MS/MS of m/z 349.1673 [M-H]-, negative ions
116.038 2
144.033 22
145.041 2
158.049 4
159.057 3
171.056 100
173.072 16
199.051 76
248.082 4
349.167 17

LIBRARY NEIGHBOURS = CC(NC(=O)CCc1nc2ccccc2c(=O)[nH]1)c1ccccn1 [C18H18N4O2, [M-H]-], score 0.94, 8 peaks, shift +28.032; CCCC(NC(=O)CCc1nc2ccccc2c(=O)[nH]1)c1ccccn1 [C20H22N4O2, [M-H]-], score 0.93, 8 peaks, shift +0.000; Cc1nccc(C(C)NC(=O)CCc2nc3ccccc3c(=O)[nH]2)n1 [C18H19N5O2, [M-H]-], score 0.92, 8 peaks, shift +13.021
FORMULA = C20H22N4O2
FRAGMENTS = 199.051 C11H7N2O2-, 173.072 C10H9N2O-, 171.056 C10H7N2O-, 158.049 C9H6N2O-, 144.033 C8H4N2O-
RDBE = 12
SMILES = c1cccc2c(=O)[nH]c(CCC(=O)NC(c3ccccn3)C(C)C)nc12
INSTRUMENT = Bruker timsTOF Pro 2
COLLISION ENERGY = 40 eV
CCS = 184.8
